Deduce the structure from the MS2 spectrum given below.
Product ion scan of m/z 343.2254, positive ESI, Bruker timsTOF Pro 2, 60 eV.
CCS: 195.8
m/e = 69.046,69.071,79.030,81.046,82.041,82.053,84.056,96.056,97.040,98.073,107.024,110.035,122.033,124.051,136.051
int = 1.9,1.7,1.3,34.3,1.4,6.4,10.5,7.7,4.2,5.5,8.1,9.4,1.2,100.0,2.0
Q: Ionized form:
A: [M+H]+
Q: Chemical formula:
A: C18H26N6O
Q: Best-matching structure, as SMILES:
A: Cc1c(NC(=O)Nc2cnn(C(C)C3CC3)c2)cnn1C1CCCC1
